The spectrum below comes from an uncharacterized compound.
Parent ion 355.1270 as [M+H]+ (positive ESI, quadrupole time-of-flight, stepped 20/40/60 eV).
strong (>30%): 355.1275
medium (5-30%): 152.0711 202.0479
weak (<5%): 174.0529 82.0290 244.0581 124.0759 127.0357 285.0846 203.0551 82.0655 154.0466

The [M+H]+ assignment implies a neutral mass of 355.1270 - 1.0073 = 354.1197 Da.
Elemental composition C17H17F3N2O3 (+1.7 ppm, RDBE 9), picked from 95 formulas within 10 ppm.
Annotated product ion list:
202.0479 C9H7F3NO+, loss of C8H11NO2
174.0529 C8H7F3N+, loss of C9H11NO3
152.0711 C8H10NO2+, loss of C9H8F3NO
124.0759 C7H10NO+, loss of C10H8F3NO2
82.0290 C4H4NO+, loss of C13H14F3NO2
Substructure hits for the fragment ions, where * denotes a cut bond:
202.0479 *N1CCOc2c1cccc2C(F)(F)F
152.0711 *C(=O)c1c(C)noc1C(C)C
124.0759 *c1c(C)noc1C(C)C
82.0290 *c1onc(C)c1*
Identified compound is 4-[3-methyl-5-(propan-2-yl)-1,2-oxazole-4-carbonyl]-8-(trifluoromethyl)-3,4-dihydro-2H-1,4-benzoxazine; C17H17F3N2O3; C1CN(C(=O)c2c(C)noc2C(C)C)c2cccc(C(F)(F)F)c2O1
